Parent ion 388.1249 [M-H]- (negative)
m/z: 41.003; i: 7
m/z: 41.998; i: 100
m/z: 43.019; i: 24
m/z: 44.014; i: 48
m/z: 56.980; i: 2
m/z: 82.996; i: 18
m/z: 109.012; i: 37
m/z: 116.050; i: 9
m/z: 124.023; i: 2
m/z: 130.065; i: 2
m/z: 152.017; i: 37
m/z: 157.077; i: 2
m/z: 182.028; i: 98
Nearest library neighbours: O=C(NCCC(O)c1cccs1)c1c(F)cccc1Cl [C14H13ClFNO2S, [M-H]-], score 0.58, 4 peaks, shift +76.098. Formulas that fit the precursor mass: C18H20FN5O2S (0.0 ppm), C16H14F3N9 (-0.6 ppm), C13H23F4N5S2 (-2.4 ppm), C13H29ClN3O4PS (+4.3 ppm), C23H17F2N3O (-4.6 ppm); 55 CHNOPSFCl formulas within 5 ppm. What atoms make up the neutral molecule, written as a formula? C18H20FN5O2S. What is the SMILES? c1ccc(Cn2nnc(NC(=O)NC(CCO)c3cccs3)c2C)c(F)c1. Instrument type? Orbitrap ID-X, MSn scans merged into one pseudo-MS2. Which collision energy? merged NCE 15/20/40/60.
